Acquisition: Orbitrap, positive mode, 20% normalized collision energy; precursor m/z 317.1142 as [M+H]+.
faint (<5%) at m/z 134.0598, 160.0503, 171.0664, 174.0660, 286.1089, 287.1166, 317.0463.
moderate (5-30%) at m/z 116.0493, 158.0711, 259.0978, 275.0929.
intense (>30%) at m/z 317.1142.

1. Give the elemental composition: C17H12N6O
2. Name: 2-[2-(4-Amino-furazan-3-yl)-benzoimidazol-1-ylmethyl]-benzonitrile
3. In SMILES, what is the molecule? N#Cc1ccccc1Cn1c(-c2nonc2N)nc2ccccc21
